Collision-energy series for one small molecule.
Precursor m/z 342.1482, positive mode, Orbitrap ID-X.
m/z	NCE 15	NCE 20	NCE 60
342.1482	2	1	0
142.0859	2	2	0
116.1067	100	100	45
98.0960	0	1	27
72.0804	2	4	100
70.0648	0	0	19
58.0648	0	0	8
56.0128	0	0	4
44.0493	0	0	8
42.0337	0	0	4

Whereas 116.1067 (C6H14NO+) is the most intense fragment under gentle conditions, 72.0804 (C4H10N+) prevails under harsh ones.
- What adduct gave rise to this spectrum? [M+H]+
- Can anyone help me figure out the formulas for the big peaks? 116.1067 C6H14NO+, 98.0960 C6H12N+, 72.0804 C4H10N+, 70.0648 C4H8N+
- Proposed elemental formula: C15H23N3O4S
- Best-matching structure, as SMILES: CC1CN(C(=O)NCc2cccc(NS(C)(=O)=O)c2)CCCO1
